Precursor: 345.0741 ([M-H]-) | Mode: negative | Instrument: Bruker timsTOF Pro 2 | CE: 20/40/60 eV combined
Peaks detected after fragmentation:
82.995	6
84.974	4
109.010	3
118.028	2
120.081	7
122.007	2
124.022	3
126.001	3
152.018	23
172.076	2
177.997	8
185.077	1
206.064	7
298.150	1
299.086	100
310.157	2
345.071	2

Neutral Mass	346.0810
Precursor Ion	C17H17N2O2S2-
Fragments	299.086 C16H15N2O2S-; 177.997 C8H4NO2S-; 152.018 C7H6NOS-
Formula	C17H18N2O2S2
Rdbe	10
Smiles	Cc1ccc(NC(=O)C2CSCN2C(=O)c2ccsc2)c(C)c1
